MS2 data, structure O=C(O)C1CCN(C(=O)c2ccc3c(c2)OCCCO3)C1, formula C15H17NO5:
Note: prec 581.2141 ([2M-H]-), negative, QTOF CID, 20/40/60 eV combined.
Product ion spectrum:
strong (>30%): 246.114 290.104
medium (5-30%): 192.066
weak (<5%): 149.061
CCS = 225.7
